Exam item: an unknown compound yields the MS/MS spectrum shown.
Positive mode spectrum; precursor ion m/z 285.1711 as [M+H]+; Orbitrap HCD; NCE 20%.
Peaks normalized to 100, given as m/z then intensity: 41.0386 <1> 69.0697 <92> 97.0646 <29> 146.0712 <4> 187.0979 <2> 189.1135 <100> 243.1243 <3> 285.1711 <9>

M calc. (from [M+H]+): 285.1711 - 1.0073 = 284.1638 Da
Considering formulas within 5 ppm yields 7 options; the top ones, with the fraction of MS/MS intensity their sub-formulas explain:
C16H20N4O +0.4 ppm, 100%
C16H28S2 +2.0 ppm, 42%
C13H21FN4O2 -3.6 ppm, 53%
Of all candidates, C16H20N4O explains the product ions best (+0.4 ppm, RDBE 9).
Interpreting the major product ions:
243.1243 C13H15N4O+, loss of C3H6
189.1135 C10H13N4+, loss of C6H8O
146.0712 C8H8N3+, loss of C8H13NO
97.0646 C6H9O+, loss of C10H12N4
69.0697 C5H9+, loss of C11H12N4O
Identified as 6-(4-cyclopentanecarbonylpiperazin-1-yl)pyridine-2-carbonitrile (C16H20N4O); SMILES: N#Cc1cccc(N2CCN(C(=O)C3CCCC3)CC2)n1
